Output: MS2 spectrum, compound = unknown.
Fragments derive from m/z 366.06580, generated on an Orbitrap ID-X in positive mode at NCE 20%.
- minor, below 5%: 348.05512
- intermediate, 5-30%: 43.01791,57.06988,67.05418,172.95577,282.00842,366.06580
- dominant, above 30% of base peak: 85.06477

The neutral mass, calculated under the [M+H]+ assumption, is 366.06580 - 1.0073 = 365.0585 Da.
Formula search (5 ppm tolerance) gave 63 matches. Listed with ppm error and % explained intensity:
C18H17Cl2NO3 -0.1 ppm, 100%
C17H17ClNO4P +0.4 ppm, 100%
C12H14F2N3O6P -0.8 ppm, 100%
C8H15Cl2F2N7O3 +1.0 ppm, 100%
C12H15NO12 -2.5 ppm, 100%
Coverage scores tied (C18H17Cl2NO3, C12H15NO12); formula set to C18H17Cl2NO3 (-0.1 ppm, RDBE 10).
Taking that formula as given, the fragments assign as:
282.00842 C13H10Cl2NO2+, loss of C5H8O
172.95577 C7H3Cl2O+, loss of C11H15NO2
85.06477 C5H9O+, loss of C13H9Cl2NO2
67.05418 C5H7+, loss of C13H11Cl2NO3
57.06988 C4H9+, loss of C14H9Cl2NO3; butyl cation
Structure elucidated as O=C(Nc1ccccc1OCC1CCCO1)c1cc(Cl)cc(Cl)c1; its formula is C18H17Cl2NO3.
